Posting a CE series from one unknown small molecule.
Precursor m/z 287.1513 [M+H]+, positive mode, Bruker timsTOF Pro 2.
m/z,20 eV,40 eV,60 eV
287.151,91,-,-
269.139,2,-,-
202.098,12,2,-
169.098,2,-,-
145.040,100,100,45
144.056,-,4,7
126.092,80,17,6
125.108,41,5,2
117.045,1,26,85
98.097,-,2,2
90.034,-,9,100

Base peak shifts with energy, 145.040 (C8H5N2O+) first, then 90.034 (C6H4N+) at the top of the ramp.
FRAGMENTS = 202.098 C11H12N3O+, 145.040 C8H5N2O+, 126.092 C7H12NO+, 125.108 C7H13N2+, 117.045 C7H5N2+, 90.034 C6H4N+
FORMULA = C15H18N4O2
SMILES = CC(CN1CCCC1=O)NC(=O)c1cccc2cn[nH]c12
